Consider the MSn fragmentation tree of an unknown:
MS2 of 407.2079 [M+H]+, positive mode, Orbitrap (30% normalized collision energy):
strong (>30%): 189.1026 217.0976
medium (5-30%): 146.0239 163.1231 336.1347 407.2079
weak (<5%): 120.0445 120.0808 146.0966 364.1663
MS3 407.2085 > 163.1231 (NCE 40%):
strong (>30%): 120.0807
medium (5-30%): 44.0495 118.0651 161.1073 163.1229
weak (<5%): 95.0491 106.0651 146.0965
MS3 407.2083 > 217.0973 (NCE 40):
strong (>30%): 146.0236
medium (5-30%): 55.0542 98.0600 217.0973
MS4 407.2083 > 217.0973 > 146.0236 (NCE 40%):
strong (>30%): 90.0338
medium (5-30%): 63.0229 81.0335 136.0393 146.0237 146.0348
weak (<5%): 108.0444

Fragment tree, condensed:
C23H27N4O3+ -(C13H12N2O3)-> C10H15N2+
C23H27N4O3+ -(C11H14N2O)-> C12H13N2O2+ -(C4H9N)-> C8H4NO2+
FORMULA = C23H26N4O3
SMILES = O=C(Nc1ccc(C(=O)N2CCCC2)cc1)C(=O)N1CCN(c2ccccc2)CC1
